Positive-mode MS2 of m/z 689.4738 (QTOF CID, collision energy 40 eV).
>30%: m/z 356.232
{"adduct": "[2M+Na]+", "neutral_mass": "333.2416", "formula": "C19H31N3O2", "fragments": "356.232 C19H31N3NaO2+"}
